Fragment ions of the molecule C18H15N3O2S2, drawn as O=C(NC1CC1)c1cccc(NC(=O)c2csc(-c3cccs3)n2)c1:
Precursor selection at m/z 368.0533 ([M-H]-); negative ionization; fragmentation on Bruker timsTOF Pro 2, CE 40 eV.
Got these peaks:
m=82.030 i=57 = C4H4NO-, m=118.030 i=514 = C7H4NO-, m=165.979 i=1000 = C7H4NS2-, m=174.055 i=28 = C10H8NO2-, m=175.087 i=189 = C10H11N2O-, m=199.086 i=36, m=201.067 i=387 = C11H9N2O2-
